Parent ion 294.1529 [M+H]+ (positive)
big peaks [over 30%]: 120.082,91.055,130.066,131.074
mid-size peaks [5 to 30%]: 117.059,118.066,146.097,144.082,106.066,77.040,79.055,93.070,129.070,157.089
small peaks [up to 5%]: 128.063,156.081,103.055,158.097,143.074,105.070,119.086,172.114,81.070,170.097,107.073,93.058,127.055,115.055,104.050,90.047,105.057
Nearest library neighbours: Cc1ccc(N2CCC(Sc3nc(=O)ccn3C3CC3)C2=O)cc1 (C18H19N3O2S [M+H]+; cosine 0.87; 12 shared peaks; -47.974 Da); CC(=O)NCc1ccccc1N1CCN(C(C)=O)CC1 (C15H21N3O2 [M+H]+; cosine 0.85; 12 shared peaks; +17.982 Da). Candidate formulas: C16H23NO2S (+2.3 ppm), C13H22ClF2N3 (-4.8 ppm), C12H23NO7 (-6.2 ppm), C13H27NO2S2 (-9.2 ppm), C16H20FNO3 (+9.9 ppm); 14 CHNOPSFCl formulas within 10 ppm. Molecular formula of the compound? C16H23NO2S. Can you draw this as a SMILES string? C1C(CNc2ccccc2CS(C)(=O)=O)CCC2CC12. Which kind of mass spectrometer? Bruker timsTOF Pro 2. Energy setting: 60 eV. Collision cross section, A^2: 170.4.
